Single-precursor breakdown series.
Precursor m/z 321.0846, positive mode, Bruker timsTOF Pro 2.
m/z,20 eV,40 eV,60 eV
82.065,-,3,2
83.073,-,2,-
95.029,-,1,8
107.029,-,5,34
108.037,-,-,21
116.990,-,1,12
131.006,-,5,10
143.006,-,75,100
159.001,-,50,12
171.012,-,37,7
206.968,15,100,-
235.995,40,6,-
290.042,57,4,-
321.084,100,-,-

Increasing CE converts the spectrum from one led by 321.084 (C13H19ClFN2O2S+) to one led by 143.006 (C7H5ClF+).
Fragmented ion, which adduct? [M+H]+. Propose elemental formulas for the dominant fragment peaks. 290.042 C12H14ClFNO2S+; 235.995 C8H8ClFNO2S+; 206.968 C7H5ClFO2S+; 143.006 C7H5ClF+; 108.037 C7H5F+; 107.029 C7H4F+. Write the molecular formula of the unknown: C13H18ClFN2O2S. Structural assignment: CNC1CCN(S(=O)(=O)c2cc(C)c(F)cc2Cl)CC1.
